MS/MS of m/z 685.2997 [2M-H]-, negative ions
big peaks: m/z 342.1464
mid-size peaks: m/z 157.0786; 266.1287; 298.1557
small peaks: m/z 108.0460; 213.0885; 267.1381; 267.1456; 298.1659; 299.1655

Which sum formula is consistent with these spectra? C18H21N3O4
Interpreted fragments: 342.1464 C18H20N3O4-; 266.1287 C16H16N3O-; 157.0786 C10H9N2-
SMILES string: COCC1(C(=O)O)CCN(C(=O)c2ccc3nc(C)c(C)nc3c2)C1
Instrument: Bruker timsTOF Pro 2
Energy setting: stepped 20/40/60 eV
Collision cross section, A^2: 250.3
